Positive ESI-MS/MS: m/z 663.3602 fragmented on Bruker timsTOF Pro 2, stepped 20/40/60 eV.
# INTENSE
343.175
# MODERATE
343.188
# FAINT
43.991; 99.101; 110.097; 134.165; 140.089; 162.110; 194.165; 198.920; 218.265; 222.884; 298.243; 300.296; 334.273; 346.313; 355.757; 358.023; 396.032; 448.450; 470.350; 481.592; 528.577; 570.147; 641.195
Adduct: [2M+Na]+
Neutral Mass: 320.1848
Formula: C16H24N4O3
Fragments: 343.175 C16H24N4NaO3+
Smiles: COCC1CC(O)CN1C(=O)NC1CCc2nc(C)ncc2C1
Name: (2S,4R)-4-hydroxy-2-(methoxymethyl)-N-(2-methyl-5,6,7,8-tetrahydroquinazolin-6-yl)pyrrolidine-1-carboxamide
